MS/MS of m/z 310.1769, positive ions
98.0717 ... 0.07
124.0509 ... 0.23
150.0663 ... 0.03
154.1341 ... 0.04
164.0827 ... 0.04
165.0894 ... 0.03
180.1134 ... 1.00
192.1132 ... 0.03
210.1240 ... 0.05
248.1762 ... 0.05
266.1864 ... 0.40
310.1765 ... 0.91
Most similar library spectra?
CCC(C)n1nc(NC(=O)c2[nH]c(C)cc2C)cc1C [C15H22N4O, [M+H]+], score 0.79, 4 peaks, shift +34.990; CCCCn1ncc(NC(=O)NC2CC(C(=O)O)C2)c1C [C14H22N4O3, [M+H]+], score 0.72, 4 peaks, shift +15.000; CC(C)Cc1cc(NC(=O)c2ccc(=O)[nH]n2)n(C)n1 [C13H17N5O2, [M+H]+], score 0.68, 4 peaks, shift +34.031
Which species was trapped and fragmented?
[M+H]+
Monoisotopic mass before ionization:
309.1689
Assigned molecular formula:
C15H23N3O4
Label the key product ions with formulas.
266.1864 C14H24N3O2+, 248.1762 C14H22N3O+, 210.1240 C10H16N3O2+, 180.1134 C9H14N3O+, 164.0827 C8H10N3O+, 154.1341 C8H16N3+, 124.0509 C5H6N3O+, 98.0717 C4H8N3+
Substructures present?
carboxylic acid; amide; pyrazole
Structure, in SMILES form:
Cn1nc(C(C)(C)C)cc1NC(=O)C1(C(=O)O)CCOCC1
Instrument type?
Bruker timsTOF Pro 2
CE:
stepped 20/40/60 eV
CCS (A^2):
180.7
